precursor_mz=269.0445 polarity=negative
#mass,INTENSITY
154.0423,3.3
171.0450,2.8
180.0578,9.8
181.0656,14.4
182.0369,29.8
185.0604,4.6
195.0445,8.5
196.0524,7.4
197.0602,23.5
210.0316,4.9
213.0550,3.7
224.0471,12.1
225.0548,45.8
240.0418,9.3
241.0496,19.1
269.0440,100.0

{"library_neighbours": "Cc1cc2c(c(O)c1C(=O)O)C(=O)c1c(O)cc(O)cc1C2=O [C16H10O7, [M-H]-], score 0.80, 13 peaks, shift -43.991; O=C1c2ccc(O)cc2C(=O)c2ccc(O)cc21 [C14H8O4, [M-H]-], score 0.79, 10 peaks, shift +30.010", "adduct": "[M-H]-", "formula": "C15H10O5", "rdbe": "11", "class": "Anthraquinones", "smiles": "C1(=O)c2cc(C)cc(O)c2C(=O)c2c(O)cc(O)cc21", "name": "emodin", "reported_from": "Senna alata, Cassia javanica and 126 more", "instrument": "Orbitrap ID-X, MSn scans merged into one pseudo-MS2", "collision_energy": "NCE 20/40/60 merged"}
